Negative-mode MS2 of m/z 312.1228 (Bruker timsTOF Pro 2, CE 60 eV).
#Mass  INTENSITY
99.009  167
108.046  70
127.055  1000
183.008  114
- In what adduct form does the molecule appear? [M-H]-
- exact_mass_neutral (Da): 313.1314
- Which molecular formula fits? C18H19NO4
- Anyone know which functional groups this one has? carboxylic acid, amide, benzene ring
- 2D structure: O=C(O)CCC(=O)N1CC(OCc2cccc3ccccc23)C1
